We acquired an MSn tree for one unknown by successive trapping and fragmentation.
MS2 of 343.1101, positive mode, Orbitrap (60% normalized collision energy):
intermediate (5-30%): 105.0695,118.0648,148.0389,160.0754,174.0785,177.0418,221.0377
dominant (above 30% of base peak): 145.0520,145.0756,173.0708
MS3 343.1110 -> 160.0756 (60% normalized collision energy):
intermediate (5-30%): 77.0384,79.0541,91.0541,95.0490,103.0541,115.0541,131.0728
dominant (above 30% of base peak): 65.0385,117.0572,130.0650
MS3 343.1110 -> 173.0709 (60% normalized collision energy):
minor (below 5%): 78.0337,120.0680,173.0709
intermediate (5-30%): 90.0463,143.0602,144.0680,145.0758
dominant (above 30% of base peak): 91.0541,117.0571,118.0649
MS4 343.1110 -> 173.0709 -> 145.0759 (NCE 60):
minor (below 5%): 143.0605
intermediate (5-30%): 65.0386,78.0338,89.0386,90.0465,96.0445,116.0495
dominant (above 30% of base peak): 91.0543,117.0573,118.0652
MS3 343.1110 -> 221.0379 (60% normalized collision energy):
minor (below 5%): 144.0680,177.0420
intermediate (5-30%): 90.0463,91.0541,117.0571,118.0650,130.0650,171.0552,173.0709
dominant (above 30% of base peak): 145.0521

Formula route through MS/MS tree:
C18H19N2O3S+ -(C8H9NO2S)-> C10H10NO+
C18H19N2O3S+ -(C8H10O2S)-> C10H9N2O+ -(CO)-> C9H9N2+
C18H19N2O3S+ -(C8H10O)-> C10H9N2O2S+
Adduct: [M+H]+
Formula: C18H18N2O3S
Smiles: Cc1cccc(CS(=O)(=O)NCc2ccc(-c3ccco3)nc2)c1
